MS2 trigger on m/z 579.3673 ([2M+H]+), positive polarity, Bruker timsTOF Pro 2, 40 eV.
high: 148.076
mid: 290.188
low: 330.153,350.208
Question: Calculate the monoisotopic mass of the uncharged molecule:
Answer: 289.1790
Question: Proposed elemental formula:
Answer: C16H23N3O2
Question: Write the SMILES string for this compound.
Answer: CN(C)c1ccc(C(=O)N2CCN3CCOCC3C2)cc1
